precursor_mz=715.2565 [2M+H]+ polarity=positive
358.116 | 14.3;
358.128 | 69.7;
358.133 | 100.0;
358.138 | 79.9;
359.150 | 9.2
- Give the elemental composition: C17H19N5O2S
- Proposed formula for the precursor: C34H39N10O4S2+
- Instrument: Bruker timsTOF Pro 2
- Collision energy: 20 eV
- Collision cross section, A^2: 279.8
